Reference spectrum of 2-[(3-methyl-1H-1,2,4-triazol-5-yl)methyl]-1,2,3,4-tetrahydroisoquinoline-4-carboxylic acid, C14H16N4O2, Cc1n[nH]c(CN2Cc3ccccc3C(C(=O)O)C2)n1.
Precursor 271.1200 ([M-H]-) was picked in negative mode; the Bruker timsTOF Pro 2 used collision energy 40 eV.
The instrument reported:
MAJOR [above 30% of base peak]: [96.057 [C4H6N3-], 95.049]
MODERATE [5-30%]: [107.037 [C4H3N4-], 227.130 [C13H15N4-], 123.067 [C5H7N4-]]
CCS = 164.3
